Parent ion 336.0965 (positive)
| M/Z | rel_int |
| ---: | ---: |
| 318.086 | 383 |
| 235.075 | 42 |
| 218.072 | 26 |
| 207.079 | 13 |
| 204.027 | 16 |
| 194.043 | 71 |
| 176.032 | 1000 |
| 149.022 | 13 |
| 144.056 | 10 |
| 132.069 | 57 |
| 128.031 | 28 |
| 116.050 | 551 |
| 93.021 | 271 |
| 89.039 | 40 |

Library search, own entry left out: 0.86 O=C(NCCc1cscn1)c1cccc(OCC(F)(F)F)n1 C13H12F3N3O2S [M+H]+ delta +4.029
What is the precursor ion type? [M+H]+
What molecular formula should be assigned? C16H12F3N3O2
Formula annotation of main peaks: 318.086 C16H11F3N3O+; 176.032 C7H5F3NO+; 116.050 C8H6N+; 93.021 C5H3NO+
Equivalents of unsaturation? 11
Proposed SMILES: O=C(Nc1ccc2[nH]ccc2c1)c1cccc(OCC(F)(F)F)n1
MS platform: Bruker timsTOF Pro 2
Collision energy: 40 eV
